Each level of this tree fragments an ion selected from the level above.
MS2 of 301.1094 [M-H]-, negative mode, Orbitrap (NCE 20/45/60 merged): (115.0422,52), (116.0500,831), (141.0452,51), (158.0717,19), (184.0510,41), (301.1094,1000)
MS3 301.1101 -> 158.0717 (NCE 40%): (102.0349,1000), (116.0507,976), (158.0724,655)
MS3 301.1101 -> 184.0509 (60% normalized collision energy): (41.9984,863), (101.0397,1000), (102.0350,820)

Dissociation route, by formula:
C18H13N4O- -(C9H5NO)-> C9H8N3-
C18H13N4O- -(C8H7N)-> C10H6N3O-
Q: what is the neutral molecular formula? C18H14N4O
Report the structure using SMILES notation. c12cc[nH]c1ccc(C(=O)Nc1cn[nH]c1-c1ccccc1)c2
